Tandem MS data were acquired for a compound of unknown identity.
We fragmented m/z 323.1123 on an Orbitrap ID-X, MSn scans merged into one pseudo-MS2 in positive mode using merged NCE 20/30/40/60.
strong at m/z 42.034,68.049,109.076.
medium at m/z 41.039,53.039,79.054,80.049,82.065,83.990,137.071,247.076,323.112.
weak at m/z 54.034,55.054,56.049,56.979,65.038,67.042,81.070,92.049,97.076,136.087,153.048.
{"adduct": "[M+H]+", "formula": "C12H14F4N4O2", "smiles": "Cc1cc(C)nn1CC(=O)N1N=C(C(F)F)CC1(O)C(F)F"}
